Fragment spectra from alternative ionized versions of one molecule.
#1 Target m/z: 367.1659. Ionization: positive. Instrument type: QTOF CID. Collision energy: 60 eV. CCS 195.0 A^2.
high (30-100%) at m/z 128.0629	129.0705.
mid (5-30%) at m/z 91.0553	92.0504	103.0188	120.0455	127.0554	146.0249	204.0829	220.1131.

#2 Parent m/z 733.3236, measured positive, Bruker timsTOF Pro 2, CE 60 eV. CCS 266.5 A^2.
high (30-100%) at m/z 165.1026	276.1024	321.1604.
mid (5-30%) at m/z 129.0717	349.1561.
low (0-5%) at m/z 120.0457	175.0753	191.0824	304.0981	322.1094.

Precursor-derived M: 366.1586 from 367.1659 as [M+H]+, 366.1582 from 733.3236 as [2M+H]+.
Formula: C21H22N2O4
Fragments: from the [2M+H]+ precursor, 349.1561 C21H21N2O3+; 321.1604 C20H21N2O2+; 276.1024 C18H14NO2+; 165.1026 C9H13N2O+; 129.0717 C10H9+
Name: 2-({[3-(dimethylcarbamoyl)phenyl]carbamoyl}methyl)-2,3-dihydro-1H-indene-2-carboxylic acid
Smiles: c1ccc(NC(=O)CC2(C(=O)O)Cc3ccccc3C2)cc1C(=O)N(C)C
